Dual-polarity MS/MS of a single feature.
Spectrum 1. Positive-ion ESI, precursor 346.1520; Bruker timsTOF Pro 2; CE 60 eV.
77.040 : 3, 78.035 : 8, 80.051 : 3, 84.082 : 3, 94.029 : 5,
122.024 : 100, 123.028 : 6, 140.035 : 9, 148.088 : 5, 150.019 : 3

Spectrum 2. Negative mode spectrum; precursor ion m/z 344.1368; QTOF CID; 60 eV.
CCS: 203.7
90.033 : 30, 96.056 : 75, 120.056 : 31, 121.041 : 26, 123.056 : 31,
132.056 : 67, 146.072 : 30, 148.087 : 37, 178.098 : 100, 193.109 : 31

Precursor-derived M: 345.1447 from 346.1520 as [M+H]+, 345.1441 from 344.1368 as [M-H]-.
Neutral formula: C16H19N5O4. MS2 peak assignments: from the [M+H]+ precursor, 150.019 C7H4NO3+; 148.088 C8H10N3+; 122.024 C6H4NO2+; 94.029 C5H4NO+; 78.035 C5H4N+. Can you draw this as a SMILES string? COCc1nc(C2CCCCN2C(=O)c2ccc(C(=O)O)cn2)n[nH]1. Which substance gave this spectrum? 6-{2-[5-(methoxymethyl)-1H-1,2,4-triazol-3-yl]piperidine-1-carbonyl}pyridine-3-carboxylic acid.
